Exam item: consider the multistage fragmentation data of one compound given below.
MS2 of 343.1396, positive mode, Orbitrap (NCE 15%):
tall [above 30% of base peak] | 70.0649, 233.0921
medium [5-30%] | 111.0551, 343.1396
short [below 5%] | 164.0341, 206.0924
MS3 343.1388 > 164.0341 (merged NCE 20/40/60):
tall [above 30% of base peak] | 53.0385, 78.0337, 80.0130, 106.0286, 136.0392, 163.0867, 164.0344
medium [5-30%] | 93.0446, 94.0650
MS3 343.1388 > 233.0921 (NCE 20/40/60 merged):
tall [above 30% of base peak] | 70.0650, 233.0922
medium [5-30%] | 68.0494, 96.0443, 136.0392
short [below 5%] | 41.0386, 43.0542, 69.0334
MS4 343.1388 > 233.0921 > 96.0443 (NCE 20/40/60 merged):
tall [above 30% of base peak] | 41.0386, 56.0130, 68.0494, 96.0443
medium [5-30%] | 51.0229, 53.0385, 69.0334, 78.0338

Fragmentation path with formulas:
C17H19N4O4+ -(C9H13N3O)-> C8H6NO3+
C17H19N4O4+ -(C5H6N2O)-> C12H13N2O3+ -(C7H7NO2)-> C5H6NO+
Q: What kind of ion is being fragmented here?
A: [M+H]+
Q: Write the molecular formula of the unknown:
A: C17H18N4O4
Q: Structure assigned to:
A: N-(2H-1,3-benzodioxol-5-yl)-3-[(2-methylpyrimidin-4-yl)oxy]pyrrolidine-1-carboxamide
Q: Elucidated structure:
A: Cc1nccc(OC2CCN(C(=O)Nc3ccc4c(c3)OCO4)C2)n1
